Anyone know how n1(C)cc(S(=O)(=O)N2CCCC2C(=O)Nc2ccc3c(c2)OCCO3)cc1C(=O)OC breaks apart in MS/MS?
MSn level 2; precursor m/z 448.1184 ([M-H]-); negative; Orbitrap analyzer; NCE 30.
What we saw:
202.0171; 100%
124.0397; 18%
233.0921; 10%
150.0553; 8%
122.0241; 6%
297.0538; 5%
448.1174; 4%
239.0486; 3%
